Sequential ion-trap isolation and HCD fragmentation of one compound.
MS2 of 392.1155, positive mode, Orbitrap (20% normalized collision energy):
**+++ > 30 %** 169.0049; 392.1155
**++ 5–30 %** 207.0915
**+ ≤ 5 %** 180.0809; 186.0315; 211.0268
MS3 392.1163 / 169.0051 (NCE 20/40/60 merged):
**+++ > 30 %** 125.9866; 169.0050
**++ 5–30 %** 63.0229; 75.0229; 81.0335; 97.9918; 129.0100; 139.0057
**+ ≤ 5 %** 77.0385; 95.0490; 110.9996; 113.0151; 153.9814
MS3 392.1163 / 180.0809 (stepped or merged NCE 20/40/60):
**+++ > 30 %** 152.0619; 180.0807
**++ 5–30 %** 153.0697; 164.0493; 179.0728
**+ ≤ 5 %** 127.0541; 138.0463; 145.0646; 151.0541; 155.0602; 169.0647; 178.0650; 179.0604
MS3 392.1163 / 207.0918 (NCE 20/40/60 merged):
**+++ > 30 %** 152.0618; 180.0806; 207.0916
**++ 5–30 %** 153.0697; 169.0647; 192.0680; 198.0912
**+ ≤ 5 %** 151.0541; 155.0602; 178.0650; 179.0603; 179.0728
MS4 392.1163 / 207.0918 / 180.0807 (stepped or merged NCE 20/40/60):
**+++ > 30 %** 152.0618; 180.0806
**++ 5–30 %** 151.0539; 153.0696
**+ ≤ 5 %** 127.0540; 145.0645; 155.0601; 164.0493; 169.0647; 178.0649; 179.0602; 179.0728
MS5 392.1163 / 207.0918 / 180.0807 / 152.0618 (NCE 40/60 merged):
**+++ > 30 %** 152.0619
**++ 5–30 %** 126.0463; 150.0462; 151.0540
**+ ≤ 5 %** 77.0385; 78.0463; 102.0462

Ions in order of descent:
C22H19ClN3O2+, minus C14H13N3 gives C8H6ClO2+
C22H19ClN3O2+, minus C9H9ClN2O2 gives C13H10N+
C22H19ClN3O2+, minus C8H8ClNO2 gives C14H11N2+, minus CHN gives C13H10N+, minus CH2N gives C12H8+
adduct: [M+H]+
formula: C22H18ClN3O2
smiles: COc1ccc(Cl)cc1C(=O)NN=Cc1ccc2c(c1)c1ccccc1n2C
